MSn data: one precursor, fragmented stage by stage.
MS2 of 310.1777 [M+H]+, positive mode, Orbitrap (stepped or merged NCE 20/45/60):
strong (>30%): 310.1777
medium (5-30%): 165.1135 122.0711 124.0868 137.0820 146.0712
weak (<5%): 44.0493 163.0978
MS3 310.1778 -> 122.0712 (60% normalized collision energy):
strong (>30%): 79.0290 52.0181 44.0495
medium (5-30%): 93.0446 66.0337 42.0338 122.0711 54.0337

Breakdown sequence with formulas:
C16H20N7+ -(C10H12N4)-> C6H8N3+
Molecular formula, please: C16H19N7
Any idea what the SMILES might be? n1nc(N(C)C)ccc1N1CCN(c2cnccc2C#N)CC1
